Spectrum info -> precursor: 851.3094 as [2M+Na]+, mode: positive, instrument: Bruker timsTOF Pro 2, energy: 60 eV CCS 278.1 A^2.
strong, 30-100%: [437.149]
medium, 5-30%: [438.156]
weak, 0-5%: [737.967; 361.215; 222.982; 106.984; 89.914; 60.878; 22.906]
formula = C22H26N2O4S
precursor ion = C44H52N4NaO8S2+
smiles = Cc1ccc(C(=O)Nc2ccccc2)cc1NC(=O)CCS(=O)(=O)C1CCCC1
